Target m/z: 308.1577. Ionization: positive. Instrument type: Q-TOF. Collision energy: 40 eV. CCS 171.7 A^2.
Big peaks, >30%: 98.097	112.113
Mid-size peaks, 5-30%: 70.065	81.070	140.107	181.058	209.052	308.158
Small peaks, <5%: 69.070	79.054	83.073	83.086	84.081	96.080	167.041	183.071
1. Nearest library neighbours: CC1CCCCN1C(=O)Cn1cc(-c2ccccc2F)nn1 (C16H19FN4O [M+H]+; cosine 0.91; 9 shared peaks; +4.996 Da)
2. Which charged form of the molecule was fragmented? [M+H-H2O]+
3. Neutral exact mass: 325.1602
4. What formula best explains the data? C16H21F2N3O2
5. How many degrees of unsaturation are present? 7
6. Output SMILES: CC(=O)Nc1cc(F)c(F)cc1NCC(=O)N1CCCC(C)C1
